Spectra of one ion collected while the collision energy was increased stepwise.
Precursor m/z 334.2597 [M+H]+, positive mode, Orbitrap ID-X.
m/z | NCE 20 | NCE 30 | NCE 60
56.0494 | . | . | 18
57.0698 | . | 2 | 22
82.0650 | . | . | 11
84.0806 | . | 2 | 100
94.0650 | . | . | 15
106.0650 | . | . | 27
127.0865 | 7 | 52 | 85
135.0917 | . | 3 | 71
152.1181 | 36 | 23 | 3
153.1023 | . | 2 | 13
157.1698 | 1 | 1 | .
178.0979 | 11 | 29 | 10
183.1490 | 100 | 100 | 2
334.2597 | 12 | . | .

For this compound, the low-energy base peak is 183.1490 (C10H19N2O+) and the high-energy base peak is 84.0806 (C5H10N+).
Question: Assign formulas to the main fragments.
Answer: 183.1490 C10H19N2O+; 178.0979 C9H12N3O+; 153.1023 C8H13N2O+; 152.1181 C8H14N3+; 135.0917 C8H11N2+; 127.0865 C6H11N2O+; 106.0650 C7H8N+; 94.0650 C6H8N+
Question: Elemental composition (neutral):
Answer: C18H31N5O
Question: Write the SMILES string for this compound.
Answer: CN(C)c1cccc(CNC(=O)NC2CCN(C(C)(C)C)CC2)n1
